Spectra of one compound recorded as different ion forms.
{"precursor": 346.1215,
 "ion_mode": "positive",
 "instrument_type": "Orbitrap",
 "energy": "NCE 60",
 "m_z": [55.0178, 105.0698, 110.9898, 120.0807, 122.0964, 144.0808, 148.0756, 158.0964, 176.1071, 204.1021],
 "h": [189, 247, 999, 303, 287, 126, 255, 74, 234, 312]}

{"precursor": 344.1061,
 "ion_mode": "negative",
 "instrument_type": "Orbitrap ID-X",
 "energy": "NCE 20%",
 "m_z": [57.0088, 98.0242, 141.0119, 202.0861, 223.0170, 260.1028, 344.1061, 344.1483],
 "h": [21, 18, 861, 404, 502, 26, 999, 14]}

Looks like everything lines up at 345.1142 from 346.1215 as [M+H]+, 345.1134 from 344.1061 as [M-H]- neutral.
1. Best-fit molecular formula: C17H19N3O3S
2. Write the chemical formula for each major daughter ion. from the [M-H]- precursor, 223.0170 C9H7N2O3S-; 202.0861 C12H12NO2-; 141.0119 C5H5N2OS-
3. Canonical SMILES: C(CC(=O)Nc1ccc(C)c(C)c1)C(=O)NNC(=O)c1cccs1
